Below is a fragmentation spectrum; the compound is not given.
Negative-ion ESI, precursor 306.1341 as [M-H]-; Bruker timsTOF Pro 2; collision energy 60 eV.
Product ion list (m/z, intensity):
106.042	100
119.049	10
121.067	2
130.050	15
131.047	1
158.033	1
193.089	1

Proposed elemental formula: C16H21NO5
Can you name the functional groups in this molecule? carboxylic acid, amide, methoxy, benzene ring, morpholine
Name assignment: 4-[4-(4-methoxyphenyl)butanoyl]morpholine-3-carboxylic acid
Compound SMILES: COc1ccc(CCCC(=O)N2CCOCC2C(=O)O)cc1
